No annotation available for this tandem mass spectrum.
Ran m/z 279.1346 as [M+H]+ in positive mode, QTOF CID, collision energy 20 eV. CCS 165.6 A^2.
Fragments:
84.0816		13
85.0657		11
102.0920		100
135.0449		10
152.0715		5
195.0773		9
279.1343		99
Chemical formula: C14H18N2O4
Translate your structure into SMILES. CC1OCCC1NC(=O)NCc1ccc(C(=O)O)cc1
